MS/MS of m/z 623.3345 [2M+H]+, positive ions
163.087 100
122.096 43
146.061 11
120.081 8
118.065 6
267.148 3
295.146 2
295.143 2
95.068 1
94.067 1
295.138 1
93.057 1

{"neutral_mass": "311.1634", "formula": "C18H21N3O2", "precursor_ion": "C36H43N6O4+", "smiles": "N(CC)(C(=O)CNc1cccc(C(N)=O)c1C)c1ccccc1", "name": "3-({[ethyl(phenyl)carbamoyl]methyl}amino)-2-methylbenzamide", "instrument": "Bruker timsTOF Pro 2", "collision_energy": "60 eV", "ccs": "253.2"}
